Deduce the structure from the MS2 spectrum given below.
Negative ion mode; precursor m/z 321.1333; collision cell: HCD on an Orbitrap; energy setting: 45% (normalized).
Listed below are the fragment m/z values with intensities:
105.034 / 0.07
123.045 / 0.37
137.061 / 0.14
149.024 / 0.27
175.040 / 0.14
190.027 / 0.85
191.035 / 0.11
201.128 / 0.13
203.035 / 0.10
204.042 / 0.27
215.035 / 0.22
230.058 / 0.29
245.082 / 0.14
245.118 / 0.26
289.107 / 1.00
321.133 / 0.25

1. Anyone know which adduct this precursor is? [M-H]-
2. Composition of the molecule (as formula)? C17H22O6
3. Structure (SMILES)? COC1CCCC(C)OC(=O)Cc2cc(O)cc(O)c2C(=O)C1
4. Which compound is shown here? 11-beta-methoxycurvularin
5. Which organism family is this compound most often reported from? Trichocomaceae
